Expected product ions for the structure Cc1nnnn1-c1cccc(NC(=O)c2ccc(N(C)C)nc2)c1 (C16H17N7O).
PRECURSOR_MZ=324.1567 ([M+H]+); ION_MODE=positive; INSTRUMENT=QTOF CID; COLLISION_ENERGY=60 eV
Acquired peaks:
• 78.035 = 13 (C5H4N+)
• 79.042 = 37 (C5H5N+)
• 80.050 = 50 (C5H6N+)
• 90.034 = 10 (C6H4N+)
• 92.050 = 11 (C6H6N+)
• 93.058 = 18 (C6H7N+)
• 94.066 = 100 (C6H8N+)
• 106.053 = 20 (C6H6N2+)
• 107.061 = 19 (C6H7N2+)
• 121.076 = 32 (C7H9N2+)
• 135.056 = 40 (C7H7N2O+)
• 149.071 = 75 (C8H9N2O+)
